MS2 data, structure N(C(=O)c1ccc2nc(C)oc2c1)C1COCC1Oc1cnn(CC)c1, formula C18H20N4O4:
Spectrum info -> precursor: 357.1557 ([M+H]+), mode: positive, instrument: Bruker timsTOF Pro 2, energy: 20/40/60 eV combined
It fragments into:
<m_z>77.0391 104.0499 132.0448 160.0402 181.0973 357.1562</m_z>
<h>6 21 3 100 2 9</h>
<ion>"C6H5+" "C7H6N+" "C8H6NO+" "C9H6NO2+" "C9H13N2O2+" "C18H21N4O4+"</ion>
